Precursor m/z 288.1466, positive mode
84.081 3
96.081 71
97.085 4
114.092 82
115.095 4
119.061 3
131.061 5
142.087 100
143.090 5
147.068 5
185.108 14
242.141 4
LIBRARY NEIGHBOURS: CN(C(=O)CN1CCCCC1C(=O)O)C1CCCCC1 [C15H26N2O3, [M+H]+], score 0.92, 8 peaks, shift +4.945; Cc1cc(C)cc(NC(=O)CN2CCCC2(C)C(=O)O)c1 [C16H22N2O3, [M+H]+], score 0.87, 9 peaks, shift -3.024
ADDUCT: [M+H]+
CANDIDATE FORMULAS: C14H17N5O2 (+3.8 ppm), C11H21ClF3N3 (+6.0 ppm), C9H18ClN9 (+6.8 ppm); 19 CHNOPSFCl formulas within 10 ppm
FORMULA: C14H17N5O2
PRECURSOR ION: C14H18N5O2+
SMILES: O=C(O)C1(NCc2nnnn2-c2ccccc2)CCCC1
INSTRUMENT: Bruker timsTOF Pro 2
COLLISION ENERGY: 20 eV
CCS: 166.5
